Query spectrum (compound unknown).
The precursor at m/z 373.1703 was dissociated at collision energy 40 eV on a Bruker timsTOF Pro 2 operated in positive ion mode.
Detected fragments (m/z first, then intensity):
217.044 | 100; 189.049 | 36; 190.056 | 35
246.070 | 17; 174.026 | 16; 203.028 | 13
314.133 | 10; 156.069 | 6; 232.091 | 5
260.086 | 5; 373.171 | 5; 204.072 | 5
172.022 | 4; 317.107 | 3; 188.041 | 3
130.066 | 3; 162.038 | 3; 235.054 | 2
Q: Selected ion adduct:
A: [M+H]+
Q: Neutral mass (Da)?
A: 372.1620
Q: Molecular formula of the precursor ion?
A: C19H25N4O2S+
Q: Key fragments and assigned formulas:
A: 246.070 C12H12N3OS+; 217.044 C11H9N2OS+; 190.056 C10H10N2S+; 189.049 C10H9N2S+; 174.026 C9H6N2S+
Q: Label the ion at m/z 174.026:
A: C9H6N2S+
Q: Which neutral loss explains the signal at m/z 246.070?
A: C7H13NO
Q: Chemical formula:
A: C19H24N4O2S
Q: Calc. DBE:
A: 10
Q: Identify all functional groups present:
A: amide; thioether; benzene ring; imidazole
Q: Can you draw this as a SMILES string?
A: C=C(C)CCN(CC(=O)NC)C(=O)c1cccc(-n2ccnc2SC)c1
